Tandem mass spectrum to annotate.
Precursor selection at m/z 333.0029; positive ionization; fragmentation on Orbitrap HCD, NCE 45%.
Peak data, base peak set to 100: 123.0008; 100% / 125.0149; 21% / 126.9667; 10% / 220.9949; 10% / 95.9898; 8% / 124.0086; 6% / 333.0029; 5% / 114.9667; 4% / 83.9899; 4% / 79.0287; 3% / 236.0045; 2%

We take [M+H]+, so the intact neutral weighs 333.0029 - 1.0073 = 331.9956 Da.
Even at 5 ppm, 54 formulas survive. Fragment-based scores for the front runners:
C14H9ClN4S2 -0.3 ppm, 100%
C9H6F2N6O2S2 -1.7 ppm, 100%
C12H5FN6OS2 +1.8 ppm, 100%
C8H10F2N2O6S2 +2.4 ppm, 100%
C10H10FN4O2PS2 -3.2 ppm, 100%
Equal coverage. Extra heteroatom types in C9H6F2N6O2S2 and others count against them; C14H9ClN4S2 stands (-0.3 ppm, RDBE 12).
Fragment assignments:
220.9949 C8H5N4S2+, loss of C6H5Cl
125.0149 C7H6Cl+, loss of C7H4N4S2; chlorobenzyl
Explained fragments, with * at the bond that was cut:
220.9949 *Cc1nnc2sc(-c3cccs3)nn12
125.0149 *Cc1ccc(Cl)cc1
The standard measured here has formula C14H9ClN4S2 and structure Clc1ccc(Cc2nnc3sc(-c4cccs4)nn23)cc1.
